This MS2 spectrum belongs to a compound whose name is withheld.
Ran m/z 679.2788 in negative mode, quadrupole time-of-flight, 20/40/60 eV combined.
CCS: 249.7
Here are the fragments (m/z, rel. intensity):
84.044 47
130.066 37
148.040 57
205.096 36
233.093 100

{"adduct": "[2M-H]-", "formula": "C19H20N2O4", "groups": "amide, lactam, phenol, benzene ring", "smiles": "CC1Oc2ccccc2N(CC(=O)N(C)Cc2ccc(O)cc2)C1=O"}
